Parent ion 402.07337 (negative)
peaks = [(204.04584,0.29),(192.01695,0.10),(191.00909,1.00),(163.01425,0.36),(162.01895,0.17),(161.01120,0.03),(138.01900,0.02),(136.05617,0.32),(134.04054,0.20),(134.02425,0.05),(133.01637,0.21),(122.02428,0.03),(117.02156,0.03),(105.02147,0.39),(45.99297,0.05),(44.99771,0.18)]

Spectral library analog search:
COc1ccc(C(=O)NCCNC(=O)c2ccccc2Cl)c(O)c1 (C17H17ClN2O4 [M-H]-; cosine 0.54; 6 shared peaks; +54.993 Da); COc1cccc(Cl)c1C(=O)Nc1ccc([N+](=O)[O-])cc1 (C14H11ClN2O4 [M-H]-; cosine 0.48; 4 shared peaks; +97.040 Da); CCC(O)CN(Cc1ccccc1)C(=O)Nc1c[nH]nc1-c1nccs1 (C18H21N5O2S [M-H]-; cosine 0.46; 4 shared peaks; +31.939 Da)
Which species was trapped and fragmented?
[M+HCOO]-
Formula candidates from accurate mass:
C17H12FN3O5 (-2.6 ppm), C16H18F2NO2PS (-3.4 ppm), C10H17F5NO5P (-3.6 ppm), C14H20N3O2PS2 (+4.8 ppm), C10H18ClFN5O4P (-4.8 ppm); 62 CHNOPSFCl formulas within 5 ppm
Formula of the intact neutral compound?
C17H12FN3O5
Can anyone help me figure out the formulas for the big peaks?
191.00909 C8H3N2O4-; 163.01425 C7H3N2O3-; 136.05617 C8H7FN-; 133.01637 C7H3NO2-; 105.02147 C6H3NO-
Propose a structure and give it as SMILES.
n1(CC(=O)N2CCc3ccc(F)cc32)c(=O)oc2cc([N+](=O)[O-])ccc21
Instrument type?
Orbitrap ID-X
CE:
NCE 60%
